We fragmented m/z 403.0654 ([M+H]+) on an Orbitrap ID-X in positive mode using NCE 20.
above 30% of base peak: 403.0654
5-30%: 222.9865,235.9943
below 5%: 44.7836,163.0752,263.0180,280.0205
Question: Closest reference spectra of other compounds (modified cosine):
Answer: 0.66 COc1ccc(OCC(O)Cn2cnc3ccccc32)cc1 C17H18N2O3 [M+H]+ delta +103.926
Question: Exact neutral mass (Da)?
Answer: 402.0579
Question: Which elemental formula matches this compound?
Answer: C19H19BrN2O3
Question: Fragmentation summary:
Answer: 280.0205 C12H13BrN2O+; 235.9943 C10H9BrN2+; 222.9865 C9H8BrN2+; 163.0752 C10H11O2+
Question: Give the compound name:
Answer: 1-[4-(4-Bromo-phenyl)-imidazol-1-yl]-3-(4-methoxy-phenoxy)-propan-2-ol
Question: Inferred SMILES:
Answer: COc1ccc(OCC(O)Cn2cnc(-c3ccc(Br)cc3)c2)cc1
